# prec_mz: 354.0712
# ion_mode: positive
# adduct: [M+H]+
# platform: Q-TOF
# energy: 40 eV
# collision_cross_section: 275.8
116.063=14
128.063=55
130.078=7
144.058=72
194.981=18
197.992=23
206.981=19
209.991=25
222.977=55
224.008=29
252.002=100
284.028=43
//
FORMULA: C16H20BrNO3
SMILES: CCCC(=O)N1CC(C(=O)OC)C(c2ccc(Br)cc2)C1
